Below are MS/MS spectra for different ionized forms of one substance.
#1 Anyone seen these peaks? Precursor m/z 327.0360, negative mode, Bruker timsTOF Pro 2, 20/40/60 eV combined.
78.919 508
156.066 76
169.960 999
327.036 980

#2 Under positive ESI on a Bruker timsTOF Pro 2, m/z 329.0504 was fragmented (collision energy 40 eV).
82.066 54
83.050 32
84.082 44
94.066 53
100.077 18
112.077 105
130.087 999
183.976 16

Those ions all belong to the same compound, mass 328.0433 from 327.0360 as [M-H]-, 328.0431 from 329.0504 as [M+H]+.
Formula	C13H17BrN2O3
Fragments	from the [M+H]+ precursor, 130.087 C6H12NO2+, 112.077 C6H10NO+, 94.066 C6H8N+, 84.082 C5H10N+, 82.066 C5H8N+
Smiles	O=C(CN1CC(O)CC1CO)Nc1ccc(Br)cc1
